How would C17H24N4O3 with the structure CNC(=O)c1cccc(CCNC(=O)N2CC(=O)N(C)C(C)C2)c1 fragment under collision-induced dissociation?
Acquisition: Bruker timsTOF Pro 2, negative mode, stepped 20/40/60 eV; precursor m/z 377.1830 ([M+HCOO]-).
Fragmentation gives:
major (30-100%)	203.082 [C11H11N2O2-] 331.177 [C17H23N4O3-]
moderate (5-30%)	146.061 [C9H8NO-] 174.055 [C10H8NO2-] 185.072 [C11H9N2O-] 377.183
minor (0-5%)	128.051 [C9H6N-] 148.077 [C9H10NO-]
